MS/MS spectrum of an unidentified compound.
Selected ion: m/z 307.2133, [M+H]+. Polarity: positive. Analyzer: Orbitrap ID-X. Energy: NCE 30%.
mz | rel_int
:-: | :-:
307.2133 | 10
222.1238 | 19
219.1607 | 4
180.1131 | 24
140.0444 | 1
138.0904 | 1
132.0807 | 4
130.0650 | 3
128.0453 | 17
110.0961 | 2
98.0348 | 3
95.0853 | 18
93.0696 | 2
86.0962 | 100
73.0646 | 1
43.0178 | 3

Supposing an [M+H]+ ion, M works out to 307.2133 - 1.0073 = 306.2060 Da.
Neutral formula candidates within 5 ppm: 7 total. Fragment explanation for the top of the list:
C9H26N10S -0.8 ppm, 71%
C16H26N4O2 +1.5 ppm, 99%
C13H27FN4O3 -2.3 ppm, 62%
C11H27ClN8 +4.3 ppm, 72%
Annotation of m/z 128.0453 as C4H6N3O2+ requires C16H26N4O2; C11H27ClN8 cannot supply it.
Best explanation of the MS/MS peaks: C16H26N4O2 (+1.5 ppm, RDBE 6).
The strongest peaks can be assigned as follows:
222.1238 C11H16N3O2+, loss of piperidine (C5H11N)
219.1607 C12H19N4+, loss of C4H8O2
180.1131 C9H14N3O+, loss of C7H13NO
128.0453 C4H6N3O2+, loss of C12H21N
95.0853 C7H11+, loss of C9H16N4O2
86.0962 C5H12N+, loss of C11H15N3O2
ID: Cc1nc(C(=O)NCC2(N3CCCCC3)CCCCC2)no1  FORMULA: C16H26N4O2
